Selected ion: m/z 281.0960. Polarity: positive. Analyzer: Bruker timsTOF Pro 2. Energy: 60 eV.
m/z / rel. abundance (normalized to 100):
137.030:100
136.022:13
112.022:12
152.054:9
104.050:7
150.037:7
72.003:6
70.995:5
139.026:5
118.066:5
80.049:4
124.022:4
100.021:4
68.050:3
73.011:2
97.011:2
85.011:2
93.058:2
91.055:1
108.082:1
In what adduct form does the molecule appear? [M+H]+. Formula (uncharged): C13H16N2O3S. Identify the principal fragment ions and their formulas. 152.054 C8H10NS+, 150.037 C8H8NS+, 139.026 C6H5NO3+, 137.030 C7H7NS+, 136.022 C7H6NS+, 118.066 C8H8N+, 112.022 C5H6NS+, 104.050 C7H6N+. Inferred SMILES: Cc1csc(C2(NC(=O)C3CC3C(=O)O)CCC2)n1.
